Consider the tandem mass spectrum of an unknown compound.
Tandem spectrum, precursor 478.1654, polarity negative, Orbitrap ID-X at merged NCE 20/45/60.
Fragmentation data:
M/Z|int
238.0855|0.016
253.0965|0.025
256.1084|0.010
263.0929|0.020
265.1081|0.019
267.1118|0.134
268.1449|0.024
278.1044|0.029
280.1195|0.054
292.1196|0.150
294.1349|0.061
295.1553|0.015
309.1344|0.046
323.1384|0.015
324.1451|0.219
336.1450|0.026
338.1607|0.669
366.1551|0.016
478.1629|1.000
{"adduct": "[M-H]-", "precursor_ion": "C25H25ClN5O3-", "fragments": "338.1607 C18H20N5O2-, 324.1451 C17H18N5O2-, 309.1344 C17H17N4O2-, 292.1196 C16H14N5O-, 280.1195 C15H14N5O-", "formula": "C25H26ClN5O3", "groups": "alcohol; aniline nitrogen; benzene ring; pyridine; morpholine; imidazole; aryl chloride", "smiles": "Cc1cc(N2CCOCC2)cc2[nH]c(-c3c(NCC(O)c4cccc(Cl)c4)cc[nH]c3=O)nc12"}
